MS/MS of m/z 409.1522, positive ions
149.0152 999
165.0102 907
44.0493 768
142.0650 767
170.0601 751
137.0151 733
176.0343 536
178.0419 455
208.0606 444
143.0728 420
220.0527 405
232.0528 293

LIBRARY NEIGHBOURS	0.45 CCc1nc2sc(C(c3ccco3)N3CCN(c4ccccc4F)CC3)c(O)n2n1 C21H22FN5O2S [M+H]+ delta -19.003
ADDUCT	[M+H]+
NEUTRAL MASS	408.1452
FORMULA	C20H25ClN2O5
RDBE	9
SMILES	CCOC(=O)C1=C(COCCN)NC(C)=C(C(=O)OC)C1c1ccccc1Cl
NAME	Levamlodipine
INSTRUMENT	Orbitrap ID-X
COLLISION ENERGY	60% (normalized)
